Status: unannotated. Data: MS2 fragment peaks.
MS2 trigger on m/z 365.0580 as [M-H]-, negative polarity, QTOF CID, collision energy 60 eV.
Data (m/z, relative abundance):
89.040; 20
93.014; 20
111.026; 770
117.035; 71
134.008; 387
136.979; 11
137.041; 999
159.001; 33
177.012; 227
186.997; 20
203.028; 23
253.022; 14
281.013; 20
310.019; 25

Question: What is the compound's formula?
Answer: C17H13F3N2O2S
Question: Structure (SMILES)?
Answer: CC(NC(=O)c1ccc2ncsc2c1)c1ccc(F)cc1OC(F)F
